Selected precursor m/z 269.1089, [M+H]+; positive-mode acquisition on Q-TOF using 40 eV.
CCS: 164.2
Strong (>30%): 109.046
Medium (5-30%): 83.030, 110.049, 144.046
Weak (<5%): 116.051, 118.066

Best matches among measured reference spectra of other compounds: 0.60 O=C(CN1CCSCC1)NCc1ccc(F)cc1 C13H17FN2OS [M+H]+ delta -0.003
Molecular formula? C16H13FN2O
Which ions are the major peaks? 144.046 C9H6NO+, 109.046 C7H6F+
Any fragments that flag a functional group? 109.046 = fluorobenzyl
Annotated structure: O=C(NCc1ccc(F)cc1)c1ccc2cc[nH]c2c1
